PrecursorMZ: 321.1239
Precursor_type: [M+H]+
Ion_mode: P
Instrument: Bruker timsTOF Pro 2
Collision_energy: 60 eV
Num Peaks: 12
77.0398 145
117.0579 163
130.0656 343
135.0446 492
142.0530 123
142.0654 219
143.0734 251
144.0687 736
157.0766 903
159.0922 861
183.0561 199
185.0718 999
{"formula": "C19H16N2O3", "smiles": "O=C(Cc1ccc2c(c1)OCO2)Nc1ccc(C)c2ncccc12", "name": "2-(1,3-dioxaindan-5-yl)-N-(8-methylquinolin-5-yl)acetamide"}
